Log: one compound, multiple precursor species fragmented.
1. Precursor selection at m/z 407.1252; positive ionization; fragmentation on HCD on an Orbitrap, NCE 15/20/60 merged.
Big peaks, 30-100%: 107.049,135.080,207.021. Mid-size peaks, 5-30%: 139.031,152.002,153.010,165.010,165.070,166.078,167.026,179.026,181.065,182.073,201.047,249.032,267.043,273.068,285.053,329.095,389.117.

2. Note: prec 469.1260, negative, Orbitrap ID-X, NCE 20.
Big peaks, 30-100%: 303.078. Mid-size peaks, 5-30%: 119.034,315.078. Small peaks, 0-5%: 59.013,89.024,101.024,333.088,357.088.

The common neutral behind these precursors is 424.1285 from 407.1252 as [M+H-H2O]+; 424.1278 from 469.1260 as [M+HCOO]-.
- Give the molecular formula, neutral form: C21H25ClO7
- What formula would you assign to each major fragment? from the [M+H-H2O]+ precursor, 273.068 C16H14ClO2+, 207.021 C11H8ClO2+, 153.010 C8H6ClO+, 135.080 C9H11O+, 107.049 C7H7O+
- Name: Dapagliflozin impurity
- Deduced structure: CCOc1ccc(Cc2cc(C3(O)OC(CO)C(O)C(O)C3O)ccc2Cl)cc1
